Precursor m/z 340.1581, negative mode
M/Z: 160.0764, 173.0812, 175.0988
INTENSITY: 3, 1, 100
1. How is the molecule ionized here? [M-H]-
2. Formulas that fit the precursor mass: C18H20FN5O (+0.6 ppm), C15H21F2N5O2 (-2.8 ppm), C12H25ClFN5O3 (+7.0 ppm); 37 CHNOPSFCl formulas within 10 ppm
3. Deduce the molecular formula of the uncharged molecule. C18H20FN5O
4. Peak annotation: 175.0988 C9H11N4-
5. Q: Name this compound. 1-[2-(3-fluorophenyl)ethyl]-3-[3-(propan-2-yl)-[1,2,4]triazolo[4,3-a]pyridin-6-yl]urea
6. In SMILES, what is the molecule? CC(C)c1nnc2ccc(NC(=O)NCCc3cccc(F)c3)cn12
7. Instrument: Bruker timsTOF Pro 2
8. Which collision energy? 40 eV
9. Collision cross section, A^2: 190.2
